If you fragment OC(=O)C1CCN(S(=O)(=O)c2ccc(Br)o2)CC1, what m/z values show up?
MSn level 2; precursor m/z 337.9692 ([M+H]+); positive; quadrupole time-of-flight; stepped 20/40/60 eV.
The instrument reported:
82.066 (rel. 15) = C5H8N+; 116.934 (rel. 61) = C3H2Br+; 132.929 (rel. 93); 208.891 (rel. 100) = C4H2BrO3S+; 237.917 (rel. 20) = C5H5BrNO3S+; 291.964 (rel. 96) = C9H11BrNO3S+; 319.960 (rel. 58) = C10H11BrNO4S+; 337.971 (rel. 15) = C10H13BrNO5S+
